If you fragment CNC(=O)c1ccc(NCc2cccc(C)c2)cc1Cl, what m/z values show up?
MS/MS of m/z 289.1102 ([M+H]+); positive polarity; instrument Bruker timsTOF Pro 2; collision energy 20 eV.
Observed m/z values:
<pre>
#1 105.071|20%
#2 140.027|3%
#3 232.090|6%
#4 258.069|74%
#5 289.111|100%
</pre>
